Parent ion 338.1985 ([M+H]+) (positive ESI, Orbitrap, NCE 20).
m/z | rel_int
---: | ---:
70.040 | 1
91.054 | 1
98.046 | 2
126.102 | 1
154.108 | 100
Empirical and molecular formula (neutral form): C19H23N5O. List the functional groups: benzene ring. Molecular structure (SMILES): c1cc(OCc2ccccc2)ccc1CNc1nnn(CCCC)n1. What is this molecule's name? N-[4-(benzyloxy)benzyl]-2-butyl-2H-tetrazol-5-amine.
